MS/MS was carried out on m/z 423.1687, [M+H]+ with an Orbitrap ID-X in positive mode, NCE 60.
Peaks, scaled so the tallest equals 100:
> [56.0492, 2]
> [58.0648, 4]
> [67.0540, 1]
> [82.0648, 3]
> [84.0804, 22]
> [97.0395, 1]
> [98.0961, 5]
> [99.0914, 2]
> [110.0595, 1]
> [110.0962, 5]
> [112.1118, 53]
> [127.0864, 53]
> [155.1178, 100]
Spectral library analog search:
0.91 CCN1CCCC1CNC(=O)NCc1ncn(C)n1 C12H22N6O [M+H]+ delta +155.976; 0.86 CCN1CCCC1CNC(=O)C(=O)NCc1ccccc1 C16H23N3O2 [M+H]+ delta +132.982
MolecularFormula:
C19H26N4O5S
Main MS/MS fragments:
155.1178 C8H15N2O+; 127.0864 C6H11N2O+; 112.1118 C7H14N+; 98.0961 C6H12N+; 84.0804 C5H10N+
Structure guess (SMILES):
CCN1CCCC1CNC(=O)c1nc(CCS(=O)(=O)c2ccc(OC)cc2)no1
Record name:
N-[(1-ETHYLPYRROLIDIN-2-YL)METHYL]-3-[2-(4-METHOXYBENZENESULFONYL)ETHYL]-1,2,4-OXADIAZOLE-5-CARBOXAMIDE
